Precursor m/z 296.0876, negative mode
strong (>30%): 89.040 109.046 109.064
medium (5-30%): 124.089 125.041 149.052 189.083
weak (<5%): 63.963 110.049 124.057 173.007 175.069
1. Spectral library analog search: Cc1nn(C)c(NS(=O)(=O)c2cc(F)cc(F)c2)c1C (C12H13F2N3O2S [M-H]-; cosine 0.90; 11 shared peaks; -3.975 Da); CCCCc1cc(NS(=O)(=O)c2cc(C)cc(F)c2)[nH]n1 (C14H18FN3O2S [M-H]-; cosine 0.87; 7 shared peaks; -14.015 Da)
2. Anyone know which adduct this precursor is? [M-H]-
3. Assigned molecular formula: C13H16FN3O2S
4. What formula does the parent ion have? C13H15FN3O2S-
5. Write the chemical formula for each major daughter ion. 124.089 C6H10N3-, 109.046 C7H6F-, 89.040 C7H5-, 63.963 O2S-
6. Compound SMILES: Cc1ccc(S(=O)(=O)Nc2c(C)c(C)nn2C)cc1F
7. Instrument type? Bruker timsTOF Pro 2
8. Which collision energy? 60 eV
9. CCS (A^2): 164.3
